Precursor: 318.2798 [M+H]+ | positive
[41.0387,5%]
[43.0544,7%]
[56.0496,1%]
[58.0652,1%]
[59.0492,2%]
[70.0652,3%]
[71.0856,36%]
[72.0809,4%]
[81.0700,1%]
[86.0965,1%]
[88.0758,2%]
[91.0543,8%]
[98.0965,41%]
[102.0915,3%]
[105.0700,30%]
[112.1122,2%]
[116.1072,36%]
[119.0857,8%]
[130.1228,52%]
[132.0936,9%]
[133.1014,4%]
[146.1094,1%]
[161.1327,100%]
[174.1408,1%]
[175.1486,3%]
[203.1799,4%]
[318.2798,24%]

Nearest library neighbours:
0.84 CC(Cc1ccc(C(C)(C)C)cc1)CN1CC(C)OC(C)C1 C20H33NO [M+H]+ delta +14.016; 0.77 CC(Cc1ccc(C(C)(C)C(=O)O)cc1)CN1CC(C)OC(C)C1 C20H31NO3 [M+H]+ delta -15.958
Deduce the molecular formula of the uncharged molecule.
C21H35NO
Annotate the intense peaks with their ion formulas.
161.1327 C12H17+, 130.1228 C7H16NO+, 98.0965 C6H12N+
Peaks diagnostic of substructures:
91.0543 = benzyl/tropylium
Canonical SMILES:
c1(CC(C)CN2CC(C)OC(C)C2)ccc(C(C)(C)CC)cc1
What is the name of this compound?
Amorolfine
Which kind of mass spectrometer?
Orbitrap ID-X
Collision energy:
45% (normalized)
